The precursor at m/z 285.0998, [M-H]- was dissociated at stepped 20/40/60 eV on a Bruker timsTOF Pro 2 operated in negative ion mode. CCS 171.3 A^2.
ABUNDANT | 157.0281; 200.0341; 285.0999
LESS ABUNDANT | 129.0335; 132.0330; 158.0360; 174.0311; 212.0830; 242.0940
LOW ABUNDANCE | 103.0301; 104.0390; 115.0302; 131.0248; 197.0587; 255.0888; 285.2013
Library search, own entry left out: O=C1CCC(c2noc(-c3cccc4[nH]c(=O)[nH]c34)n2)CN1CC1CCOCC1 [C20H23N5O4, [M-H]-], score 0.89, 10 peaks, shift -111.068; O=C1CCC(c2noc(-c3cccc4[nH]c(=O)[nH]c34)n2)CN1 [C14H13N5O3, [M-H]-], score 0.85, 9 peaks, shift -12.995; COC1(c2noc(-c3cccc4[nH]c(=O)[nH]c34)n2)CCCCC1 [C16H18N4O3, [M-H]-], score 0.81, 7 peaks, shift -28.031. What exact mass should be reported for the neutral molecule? 286.1066. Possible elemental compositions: C14H14N4O3 (+1.7 ppm), C14H22O2S2 (+3.3 ppm), C9H20F2N4S2 (-9.3 ppm); 31 CHNOPSFCl formulas within 10 ppm. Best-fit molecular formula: C14H14N4O3. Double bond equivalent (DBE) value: 10. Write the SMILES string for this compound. O=c1[nH]c2cccc(-c3nc(C4CCCOC4)no3)c2[nH]1.
